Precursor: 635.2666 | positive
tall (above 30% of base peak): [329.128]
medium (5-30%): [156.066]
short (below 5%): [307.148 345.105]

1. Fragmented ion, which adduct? [2M+Na]+
2. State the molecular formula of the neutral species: C16H19FN2O3
3. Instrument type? Bruker timsTOF Pro 2
4. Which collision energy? 40 eV
5. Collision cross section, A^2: 235.7
